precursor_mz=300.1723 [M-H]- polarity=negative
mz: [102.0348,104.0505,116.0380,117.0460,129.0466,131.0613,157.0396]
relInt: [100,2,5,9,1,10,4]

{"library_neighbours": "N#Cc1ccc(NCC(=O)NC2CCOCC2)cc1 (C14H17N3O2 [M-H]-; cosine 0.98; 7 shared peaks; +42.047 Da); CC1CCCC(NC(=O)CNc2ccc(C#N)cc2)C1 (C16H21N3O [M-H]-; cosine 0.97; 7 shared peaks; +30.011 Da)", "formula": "C17H23N3O2", "fragments": "157.0396 C9H5N2O-, 131.0613 C8H7N2-, 117.0460 C7H5N2-, 116.0380 C7H4N2-, 102.0348 C7H4N-", "smiles": "N#Cc1ccc(NCC(=O)NCC2CC(C)OC(C)C2)cc1", "instrument": "Bruker timsTOF Pro 2", "collision_energy": "40 eV", "ccs": "183.7"}
